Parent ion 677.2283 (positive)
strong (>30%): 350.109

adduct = [2M+Na]+
neutral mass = 327.1195
formula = C15H16F3N3O2
instrument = Bruker timsTOF Pro 2
collision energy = 20/40/60 eV combined
ccs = 256.3
